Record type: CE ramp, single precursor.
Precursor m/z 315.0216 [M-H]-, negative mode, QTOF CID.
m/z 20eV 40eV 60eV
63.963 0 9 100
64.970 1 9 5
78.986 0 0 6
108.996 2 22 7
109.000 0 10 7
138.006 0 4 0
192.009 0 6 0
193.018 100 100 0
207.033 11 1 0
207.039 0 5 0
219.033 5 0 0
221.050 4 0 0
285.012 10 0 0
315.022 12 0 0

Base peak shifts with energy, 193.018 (C9H6ClN2O-) first, then 63.963 (O2S-) at the top of the ramp.
Which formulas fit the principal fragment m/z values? 285.012 C11H10ClN2O3S-, 207.033 C10H8ClN2O-, 193.018 C9H6ClN2O-, 108.996 C2H5O3S-, 63.963 O2S-. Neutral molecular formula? C12H13ClN2O4S. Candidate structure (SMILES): CC(c1nc(-c2ccc(Cl)cc2)no1)S(=O)(=O)CCO. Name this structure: 2-{1-[3-(4-chlorophenyl)-1,2,4-oxadiazol-5-yl]ethanesulfonyl}ethan-1-ol.
